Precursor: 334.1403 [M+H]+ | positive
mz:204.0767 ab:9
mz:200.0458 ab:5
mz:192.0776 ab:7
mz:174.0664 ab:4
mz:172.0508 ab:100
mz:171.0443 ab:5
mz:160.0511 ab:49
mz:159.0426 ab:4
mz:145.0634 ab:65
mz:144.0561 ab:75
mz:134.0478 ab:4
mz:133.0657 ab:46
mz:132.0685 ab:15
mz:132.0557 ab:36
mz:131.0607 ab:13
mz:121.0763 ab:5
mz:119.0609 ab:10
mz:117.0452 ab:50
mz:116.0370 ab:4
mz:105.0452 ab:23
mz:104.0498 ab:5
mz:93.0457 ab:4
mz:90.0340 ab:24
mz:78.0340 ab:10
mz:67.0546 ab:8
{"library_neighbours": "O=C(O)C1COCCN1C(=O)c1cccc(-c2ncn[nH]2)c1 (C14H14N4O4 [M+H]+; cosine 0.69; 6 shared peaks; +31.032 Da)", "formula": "C16H19N3O5", "name": "methyl 5-{2-[(oxolan-2-yl)methoxy]acetamido}pyrazolo[1,5-a]pyridine-3-carboxylate", "smiles": "COC(=O)c1cnn2ccc(NC(=O)COCC3CCCO3)cc12", "instrument": "Bruker timsTOF Pro 2", "collision_energy": "60 eV", "ccs": "178.3"}
